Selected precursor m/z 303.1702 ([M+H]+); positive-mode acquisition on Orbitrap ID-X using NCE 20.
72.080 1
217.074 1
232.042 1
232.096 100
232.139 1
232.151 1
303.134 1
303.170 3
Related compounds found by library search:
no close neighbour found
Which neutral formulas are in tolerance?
C15H24F2N2S (+0.3 ppm), C17H22N2O3 (-0.4 ppm), C13H26F3O2P (+2.2 ppm), C12H23ClN6O (+2.4 ppm), C10H22N8OS (-2.7 ppm); 13 CHNOPSFCl formulas within 5 ppm
Composition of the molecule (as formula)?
C17H22N2O3
Fragment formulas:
232.096 C13H14NO3+
Give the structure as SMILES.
COc1ccc(OC)c2c(=O)c(CN3CCCC3)c(C)[nH]c12
